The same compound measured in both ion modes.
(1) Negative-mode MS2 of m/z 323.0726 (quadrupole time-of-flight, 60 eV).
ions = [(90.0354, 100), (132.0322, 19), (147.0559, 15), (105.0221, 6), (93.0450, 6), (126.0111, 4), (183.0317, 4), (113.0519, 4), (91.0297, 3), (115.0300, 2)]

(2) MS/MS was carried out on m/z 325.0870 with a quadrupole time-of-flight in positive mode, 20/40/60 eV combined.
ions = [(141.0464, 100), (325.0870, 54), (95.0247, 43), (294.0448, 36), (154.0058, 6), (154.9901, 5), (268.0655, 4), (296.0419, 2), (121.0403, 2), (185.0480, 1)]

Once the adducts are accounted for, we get 324.0799 from 323.0726 as [M-H]-, 324.0797 from 325.0870 as [M+H]+.
Formula: C14H14ClFN4O2
Fragments: from the [M+H]+ precursor, 294.0448 C13H10ClFN3O2+; 268.0655 C12H12ClFN3O+; 154.0058 C7H5ClNO+
Name: N-[3-chloro-4-(methylcarbamoyl)phenyl]-1-(2-fluoroethyl)-1H-pyrazole-4-carboxamide
Smiles: CNC(=O)c1ccc(NC(=O)c2cnn(CCF)c2)cc1Cl
